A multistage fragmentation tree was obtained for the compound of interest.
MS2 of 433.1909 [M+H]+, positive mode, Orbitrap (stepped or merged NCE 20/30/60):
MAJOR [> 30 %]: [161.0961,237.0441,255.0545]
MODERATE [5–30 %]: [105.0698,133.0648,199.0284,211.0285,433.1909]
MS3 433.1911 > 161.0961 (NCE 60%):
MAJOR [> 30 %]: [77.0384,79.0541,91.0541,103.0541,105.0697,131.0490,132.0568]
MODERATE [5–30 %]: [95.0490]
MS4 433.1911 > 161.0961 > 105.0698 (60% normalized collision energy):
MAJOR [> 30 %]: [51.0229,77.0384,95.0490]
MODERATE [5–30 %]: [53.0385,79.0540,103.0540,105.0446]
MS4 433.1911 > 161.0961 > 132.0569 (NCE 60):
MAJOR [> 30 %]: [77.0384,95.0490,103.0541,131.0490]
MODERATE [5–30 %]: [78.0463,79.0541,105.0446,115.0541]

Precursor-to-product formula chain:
C21H29N4O4S+ -(C10H16N4O3S)-> C11H13O+ -(C3H4O)-> C8H9+
C21H29N4O4S+ -(C10H16N4O3S)-> C11H13O+ -(C2H5)-> C9H8O+
Question: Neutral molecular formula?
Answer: C21H28N4O4S
Question: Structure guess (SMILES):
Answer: c1cc(OCC(O)Cn2c(SC(C)CC)nc3c2c(=O)[nH]c(=O)n3C)ccc1CC
